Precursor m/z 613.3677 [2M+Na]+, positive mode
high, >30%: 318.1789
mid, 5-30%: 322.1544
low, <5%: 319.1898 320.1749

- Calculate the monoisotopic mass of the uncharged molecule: 295.1896
- MolecularFormula: C15H25N3O3
- Annotate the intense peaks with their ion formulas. 318.1789 C15H25N3NaO3+
- Which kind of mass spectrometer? Bruker timsTOF Pro 2
- CE: 20 eV
- Collision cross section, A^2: 243.2
